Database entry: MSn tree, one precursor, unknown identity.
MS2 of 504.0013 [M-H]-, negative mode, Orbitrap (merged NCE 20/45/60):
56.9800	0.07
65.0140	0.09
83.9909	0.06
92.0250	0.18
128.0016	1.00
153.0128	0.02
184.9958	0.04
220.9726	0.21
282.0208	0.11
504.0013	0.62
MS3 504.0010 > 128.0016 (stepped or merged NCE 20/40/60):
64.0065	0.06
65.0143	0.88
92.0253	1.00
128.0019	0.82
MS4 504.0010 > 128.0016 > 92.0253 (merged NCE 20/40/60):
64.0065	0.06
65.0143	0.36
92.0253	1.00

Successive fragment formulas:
C17H11Cl2F3N7O2S- -(C13H8ClF3N4O2S)-> C4H3ClN3- -(ClH)-> C4H2N3-
Formula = C17H12Cl2F3N7O2S
Class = Organoheterocyclic compounds > Diazines > Pyrimidines and pyrimidine derivatives
Smiles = CC(NC(=O)c1ncnc(N)c1Cl)c1ncc(C(=O)Nc2cc(C(F)(F)F)c(Cl)cn2)s1
